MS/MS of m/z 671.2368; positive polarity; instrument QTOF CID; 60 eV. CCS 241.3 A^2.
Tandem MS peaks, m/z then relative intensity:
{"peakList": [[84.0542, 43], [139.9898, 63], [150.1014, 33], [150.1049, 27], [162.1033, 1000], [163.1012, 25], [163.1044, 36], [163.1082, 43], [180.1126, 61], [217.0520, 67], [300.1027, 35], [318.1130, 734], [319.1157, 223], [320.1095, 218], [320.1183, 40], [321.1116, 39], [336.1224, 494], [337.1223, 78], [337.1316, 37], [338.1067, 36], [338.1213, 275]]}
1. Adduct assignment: [2M+H]+
2. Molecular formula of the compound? C15H18ClN5O2
3. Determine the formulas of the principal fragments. 336.1224 C15H19ClN5O2+, 217.0520 C12H10ClN2+, 180.1126 C9H14N3O+, 162.1033 C9H12N3+, 139.9898 C6H3ClNO+
4. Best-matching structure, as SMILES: Clc1cncc(C(=O)NCC2CC(c3nncn3C)CC2O)c1
